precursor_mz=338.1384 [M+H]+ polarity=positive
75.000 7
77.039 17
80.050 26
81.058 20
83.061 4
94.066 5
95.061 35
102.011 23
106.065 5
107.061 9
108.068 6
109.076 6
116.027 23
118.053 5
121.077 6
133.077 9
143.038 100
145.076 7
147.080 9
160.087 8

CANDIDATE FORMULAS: C10H23ClF3N5S (-1.1 ppm), C15H20ClN5O2 (+1.7 ppm), C9H21F2N3O8 (+4.3 ppm), C18H24FNS2 (-6.8 ppm); 56 CHNOPSFCl formulas within 10 ppm
FORMULA: C15H20ClN5O2
FRAGMENTS: 143.038 C6H8ClN2+, 107.061 C6H7N2+, 95.061 C5H7N2+, 81.058 C5H7N+, 80.050 C5H6N+
SMILES: Cc1nn(CC(=O)NC2CCOC2c2ccnn2C)c(C)c1Cl
INSTRUMENT: Bruker timsTOF Pro 2
COLLISION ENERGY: 60 eV
CCS: 180.4
